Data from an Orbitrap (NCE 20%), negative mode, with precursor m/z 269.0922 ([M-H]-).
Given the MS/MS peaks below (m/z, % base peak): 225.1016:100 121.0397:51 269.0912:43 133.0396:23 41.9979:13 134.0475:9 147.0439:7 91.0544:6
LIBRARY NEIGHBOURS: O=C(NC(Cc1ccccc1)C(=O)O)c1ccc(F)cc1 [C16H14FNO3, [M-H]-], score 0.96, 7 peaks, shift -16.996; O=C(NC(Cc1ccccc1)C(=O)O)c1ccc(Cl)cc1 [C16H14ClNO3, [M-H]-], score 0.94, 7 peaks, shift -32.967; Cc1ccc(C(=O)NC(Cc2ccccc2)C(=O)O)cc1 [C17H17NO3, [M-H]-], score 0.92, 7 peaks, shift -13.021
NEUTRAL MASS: 270.1004
FORMULA: C15H14N2O3
FRAGMENTS: 225.1016 C14H13N2O-; 147.0439 C9H7O2-; 134.0475 C7H6N2O-; 133.0396 C7H5N2O-; 121.0397 C6H5N2O-; 91.0544 C7H7-; 41.9979 CNO-
SMILES: O=C(NC(Cc1ccccc1)C(=O)O)c1cccnc1
